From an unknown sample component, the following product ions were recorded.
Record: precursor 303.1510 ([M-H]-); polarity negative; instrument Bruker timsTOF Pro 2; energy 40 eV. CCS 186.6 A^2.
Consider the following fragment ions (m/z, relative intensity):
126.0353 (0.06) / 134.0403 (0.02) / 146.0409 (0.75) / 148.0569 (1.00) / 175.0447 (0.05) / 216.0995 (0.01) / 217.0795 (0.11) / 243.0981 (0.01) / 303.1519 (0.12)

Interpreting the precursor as [M-H]- gives M = 303.1510 + 1.0073, i.e. 304.1583 Da.
formula_candidates=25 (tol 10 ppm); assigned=C17H21FN2O2; error=-1.4 ppm; rdbe=8
Peak-by-peak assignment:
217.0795 C12H10FN2O-, loss of C5H10O
175.0447 C10H6FNO-, loss of C7H14NO
148.0569 C9H7FN-, loss of C8H13NO2
146.0409 C9H5FN-, loss of C8H15NO2
126.0353 C9H4N-, loss of C8H16FNO2
Fragment-to-structure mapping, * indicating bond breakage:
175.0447 *C(=O)Cc1c[nH]c2cc(F)ccc12
148.0569 *Cc1c[nH]c2cc(F)ccc12
146.0409 *Cc1c[nH]c2cc(F)ccc12
126.0353 *Cc1c[nH]c2cc(*)ccc12
On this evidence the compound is 2-(6-fluoro-1H-indol-3-yl)-N-[(1s,3s)-3-(propan-2-yloxy)cyclobutyl]acetamide (C17H21FN2O2), SMILES CC(C)OC1CC(NC(=O)Cc2c[nH]c3cc(F)ccc23)C1.
